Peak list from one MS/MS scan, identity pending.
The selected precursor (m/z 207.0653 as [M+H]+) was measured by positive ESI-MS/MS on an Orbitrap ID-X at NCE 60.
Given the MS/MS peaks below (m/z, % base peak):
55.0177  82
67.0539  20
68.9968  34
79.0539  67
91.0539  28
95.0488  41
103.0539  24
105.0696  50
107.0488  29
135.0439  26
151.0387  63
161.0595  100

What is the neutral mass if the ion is [M+H]+? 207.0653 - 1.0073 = 206.0580 Da.
Formula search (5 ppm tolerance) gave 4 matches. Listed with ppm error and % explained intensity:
C11H10O4 +0.6 ppm, 100%
C9H12F2OS +1.6 ppm, 67%
C6H11ClN4O2 +4.7 ppm, 59%
C8H11FO5 -5.0 ppm, 43%
m/z 161.0595 -> C10H9O2+ (from C11H10O4); no match within C9H12F2OS.
Going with C11H10O4 here - most fragments fit it, +0.6 ppm off, RDBE 7.
Product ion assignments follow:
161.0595 C10H9O2+, loss of CH2O2
135.0439 C8H7O2+, loss of C3H4O2
Hence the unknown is Cc1cc(O)cc2c(=O)oc(CO)cc12, corresponding to C11H10O4.
